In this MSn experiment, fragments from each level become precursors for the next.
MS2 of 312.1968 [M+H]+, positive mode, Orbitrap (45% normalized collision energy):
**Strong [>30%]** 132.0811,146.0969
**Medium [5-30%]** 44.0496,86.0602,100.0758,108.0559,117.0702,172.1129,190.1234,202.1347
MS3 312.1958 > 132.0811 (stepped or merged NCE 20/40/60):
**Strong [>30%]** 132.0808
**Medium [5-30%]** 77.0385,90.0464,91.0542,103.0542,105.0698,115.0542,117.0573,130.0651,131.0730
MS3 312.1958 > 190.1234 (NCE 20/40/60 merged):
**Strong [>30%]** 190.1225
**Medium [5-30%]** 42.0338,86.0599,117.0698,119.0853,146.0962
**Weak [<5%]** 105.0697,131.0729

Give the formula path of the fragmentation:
C20H26NO2+ -(C11H16O2)-> C9H10N+
C20H26NO2+ -(C8H10O)-> C12H16NO+
Formula	C20H25NO2
Name	N,N-dibenzylleucine
Smiles	C(=O)(O)C(CC(C)C)N(Cc1ccccc1)Cc1ccccc1
